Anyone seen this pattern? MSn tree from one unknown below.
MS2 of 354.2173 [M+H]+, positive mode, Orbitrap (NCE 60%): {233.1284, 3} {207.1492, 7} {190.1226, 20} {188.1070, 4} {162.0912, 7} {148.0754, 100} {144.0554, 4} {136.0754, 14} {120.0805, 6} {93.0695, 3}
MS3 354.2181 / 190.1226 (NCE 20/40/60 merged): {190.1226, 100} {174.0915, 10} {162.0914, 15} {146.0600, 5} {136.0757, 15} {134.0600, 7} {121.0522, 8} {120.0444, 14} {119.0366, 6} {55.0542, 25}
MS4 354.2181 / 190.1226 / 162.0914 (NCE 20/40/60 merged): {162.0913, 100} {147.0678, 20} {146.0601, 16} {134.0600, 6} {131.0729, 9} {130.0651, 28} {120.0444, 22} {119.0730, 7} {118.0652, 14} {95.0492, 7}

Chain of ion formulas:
C21H28N3O2+, minus C9H12N2O gives C12H16NO+, minus C2H4 gives C10H12NO+
{"formula": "C21H27N3O2", "smiles": "COc1ccccc1N1CCC(CNC(=O)c2cc3c([nH]2)CCCC3)C1"}
